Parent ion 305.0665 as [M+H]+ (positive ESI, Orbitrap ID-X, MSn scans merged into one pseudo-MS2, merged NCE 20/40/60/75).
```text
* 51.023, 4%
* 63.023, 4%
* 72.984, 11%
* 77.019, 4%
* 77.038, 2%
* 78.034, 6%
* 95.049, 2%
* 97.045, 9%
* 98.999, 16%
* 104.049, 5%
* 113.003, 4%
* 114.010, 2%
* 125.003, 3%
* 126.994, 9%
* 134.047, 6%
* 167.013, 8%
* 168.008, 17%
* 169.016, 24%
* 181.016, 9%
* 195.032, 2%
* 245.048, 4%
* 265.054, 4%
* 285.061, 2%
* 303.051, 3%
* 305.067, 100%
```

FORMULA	C13H12ClF3N2O
DIAGNOSTIC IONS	77.038 = phenyl
SMILES	FC(F)(F)C1CCN(c2nc3ccc(Cl)cc3o2)CC1
